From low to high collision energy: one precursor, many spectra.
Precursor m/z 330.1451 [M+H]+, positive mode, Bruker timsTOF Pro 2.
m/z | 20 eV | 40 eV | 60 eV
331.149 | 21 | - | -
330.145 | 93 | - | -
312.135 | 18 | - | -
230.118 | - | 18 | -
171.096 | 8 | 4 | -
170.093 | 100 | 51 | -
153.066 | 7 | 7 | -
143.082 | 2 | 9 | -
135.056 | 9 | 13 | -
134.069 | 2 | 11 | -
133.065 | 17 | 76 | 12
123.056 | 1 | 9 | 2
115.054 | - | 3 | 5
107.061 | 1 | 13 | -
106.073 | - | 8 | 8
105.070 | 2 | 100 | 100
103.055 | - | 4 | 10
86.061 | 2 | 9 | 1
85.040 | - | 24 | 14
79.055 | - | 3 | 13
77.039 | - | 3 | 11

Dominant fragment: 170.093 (C7H12N3O2+) at low energy, 105.070 (C8H9+) at high energy.
1. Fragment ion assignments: 312.135 C17H18N3O3+, 230.118 C14H16NO2+, 170.093 C7H12N3O2+, 135.056 C7H7N2O+, 133.065 C9H9O+, 107.061 C6H7N2+, 105.070 C8H9+, 103.055 C8H7+
2. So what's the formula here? C17H19N3O4
3. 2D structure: O=C(Cc1ccc2c(c1)COC2)NC1COCC1Oc1cn[nH]c1
